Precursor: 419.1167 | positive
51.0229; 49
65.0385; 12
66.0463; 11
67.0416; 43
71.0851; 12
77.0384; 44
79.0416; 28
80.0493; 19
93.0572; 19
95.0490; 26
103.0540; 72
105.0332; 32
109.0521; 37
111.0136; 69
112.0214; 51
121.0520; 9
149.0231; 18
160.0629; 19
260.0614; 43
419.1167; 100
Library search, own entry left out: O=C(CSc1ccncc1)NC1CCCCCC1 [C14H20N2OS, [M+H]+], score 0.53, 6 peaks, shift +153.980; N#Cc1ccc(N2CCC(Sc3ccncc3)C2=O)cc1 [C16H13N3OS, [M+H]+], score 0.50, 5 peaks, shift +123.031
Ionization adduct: [M+H]+
Neutral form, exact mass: 418.1100
Elemental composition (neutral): C22H18N4O3S
Key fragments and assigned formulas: 260.0614 C13H12N2O2S+, 112.0214 C5H6NS+, 111.0136 C5H5NS+, 109.0521 C6H7NO+, 77.0384 C6H5+
Diagnostic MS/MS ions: 77.0384 = phenyl
Which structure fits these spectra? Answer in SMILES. O=C(CSc1ccncc1)Nc1ccc(OCc2nnc(-c3ccccc3)o2)cc1
Best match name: N-{4-[(5-PHENYL-1,3,4-OXADIAZOL-2-YL)METHOXY]PHENYL}-2-(PYRIDIN-4-YLSULFANYL)ACETAMIDE
MS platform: Orbitrap ID-X, MSn scans merged into one pseudo-MS2
Collision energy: NCE 20/40/45/60 merged
